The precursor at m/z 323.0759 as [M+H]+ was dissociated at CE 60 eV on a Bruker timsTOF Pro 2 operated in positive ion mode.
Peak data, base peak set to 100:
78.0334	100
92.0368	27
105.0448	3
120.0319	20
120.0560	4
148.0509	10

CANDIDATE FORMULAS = C8H17ClF2N4O3S (+2.6 ppm), C14H9F3N4O2 (+2.7 ppm), C14H21Cl2O2P (+9.3 ppm); 85 CHNOPSFCl formulas within 10 ppm
FORMULA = C14H9F3N4O2
FRAGMENTS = 148.0509 C7H6N3O+, 120.0560 C6H6N3+
SMILES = O=C(Cn1nc2ccccn2c1=O)Nc1ccc(F)c(F)c1F
